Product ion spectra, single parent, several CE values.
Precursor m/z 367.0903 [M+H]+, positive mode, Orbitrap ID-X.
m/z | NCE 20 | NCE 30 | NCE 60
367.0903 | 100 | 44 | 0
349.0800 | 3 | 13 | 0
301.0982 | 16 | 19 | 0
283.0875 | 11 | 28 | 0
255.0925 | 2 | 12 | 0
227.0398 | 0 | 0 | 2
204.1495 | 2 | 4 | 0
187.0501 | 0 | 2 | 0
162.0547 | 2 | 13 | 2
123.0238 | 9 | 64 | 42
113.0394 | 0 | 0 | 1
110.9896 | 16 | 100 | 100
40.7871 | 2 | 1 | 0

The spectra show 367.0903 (C20H16FN2O2S+) as the strongest signal at low energy, with 110.9896 (C5H3OS+) taking its place at high energy.
Q: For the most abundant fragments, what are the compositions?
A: 349.0800 C20H14FN2OS+, 283.0875 C16H12FN2O2+, 255.0925 C15H12FN2O+, 123.0238 C7H4FO+, 110.9896 C5H3OS+
Q: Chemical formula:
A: C20H15FN2O2S
Q: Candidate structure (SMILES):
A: O=C(c1cccs1)N1CCc2ccc(NC(=O)c3ccc(F)cc3)cc21
